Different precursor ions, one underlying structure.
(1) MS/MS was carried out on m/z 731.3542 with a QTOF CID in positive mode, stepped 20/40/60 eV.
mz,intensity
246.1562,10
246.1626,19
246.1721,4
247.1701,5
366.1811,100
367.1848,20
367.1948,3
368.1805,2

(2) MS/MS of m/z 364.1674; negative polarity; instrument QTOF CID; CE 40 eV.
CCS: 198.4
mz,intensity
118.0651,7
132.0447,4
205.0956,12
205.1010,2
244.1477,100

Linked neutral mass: 365.1735 from 731.3542 as [2M+H]+, 365.1747 from 364.1674 as [M-H]-
Which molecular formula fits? C21H23N3O3. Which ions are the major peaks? from the [M-H]- precursor, 244.1477 C14H18N3O-, 132.0447 C8H6NO-, 118.0651 C8H8N-. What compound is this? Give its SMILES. O=C1Nc2ccccc2CCC1N1CCN(C(=O)c2ccc(O)cc2)CC1.
